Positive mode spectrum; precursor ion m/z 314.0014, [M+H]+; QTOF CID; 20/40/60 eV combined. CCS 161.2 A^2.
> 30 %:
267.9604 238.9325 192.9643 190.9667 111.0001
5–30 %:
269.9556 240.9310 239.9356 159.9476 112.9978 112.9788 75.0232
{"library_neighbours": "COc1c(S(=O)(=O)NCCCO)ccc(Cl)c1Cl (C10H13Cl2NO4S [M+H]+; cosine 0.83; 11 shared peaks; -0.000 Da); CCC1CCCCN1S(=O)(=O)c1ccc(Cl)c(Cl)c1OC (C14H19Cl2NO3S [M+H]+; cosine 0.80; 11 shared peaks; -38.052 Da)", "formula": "C10H13Cl2NO4S", "smiles": "COc1c(S(=O)(=O)NCC(C)O)ccc(Cl)c1Cl"}
